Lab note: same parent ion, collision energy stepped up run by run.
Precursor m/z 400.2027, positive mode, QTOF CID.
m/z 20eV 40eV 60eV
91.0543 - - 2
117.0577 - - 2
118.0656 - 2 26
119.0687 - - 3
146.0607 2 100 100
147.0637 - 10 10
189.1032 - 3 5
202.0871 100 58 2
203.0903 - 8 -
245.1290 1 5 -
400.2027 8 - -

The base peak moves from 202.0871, C12H12NO2+, at the lowest energy to 146.0607, C9H8NO+, at the highest.
- So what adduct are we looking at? [M+H]+
- Peak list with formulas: 202.0871 C12H12NO2+, 146.0607 C9H8NO+, 118.0656 C8H8N+
- Neutral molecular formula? C25H25N3O2
- Structure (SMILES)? CCC(=O)N1CCc2cc(C(=O)N3CCn4cccc4C3c3ccccc3)ccc21
